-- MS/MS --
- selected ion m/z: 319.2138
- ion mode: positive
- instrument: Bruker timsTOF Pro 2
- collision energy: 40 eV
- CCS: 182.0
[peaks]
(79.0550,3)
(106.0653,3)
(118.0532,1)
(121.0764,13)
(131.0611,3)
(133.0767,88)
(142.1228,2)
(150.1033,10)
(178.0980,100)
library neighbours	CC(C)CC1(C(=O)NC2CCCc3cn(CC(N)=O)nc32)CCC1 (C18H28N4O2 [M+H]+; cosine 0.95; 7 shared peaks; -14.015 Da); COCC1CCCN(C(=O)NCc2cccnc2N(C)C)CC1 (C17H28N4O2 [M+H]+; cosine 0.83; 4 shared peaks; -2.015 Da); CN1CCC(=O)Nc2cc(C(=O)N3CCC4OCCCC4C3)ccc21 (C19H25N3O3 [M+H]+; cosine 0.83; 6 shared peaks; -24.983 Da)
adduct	[M+H]+
neutral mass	318.2056
candidate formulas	C16H31ClN2O2 (-2.8 ppm), C17H26N4O2 (+3.0 ppm), C12H24F2N8 (-8.4 ppm); 14 CHNOPSFCl formulas within 10 ppm
formula	C17H26N4O2
fragments	178.0980 C9H12N3O+, 150.1033 C8H12N3+, 133.0767 C8H9N2+, 121.0764 C7H9N2+, 106.0653 C7H8N+
name	N-[2-(carbamoylmethyl)-4,5,6,7-tetrahydro-2H-indazol-7-yl]-4-methylcyclohexane-1-carboxamide
smiles	CC1CCC(C(=O)NC2CCCc3cn(CC(N)=O)nc32)CC1
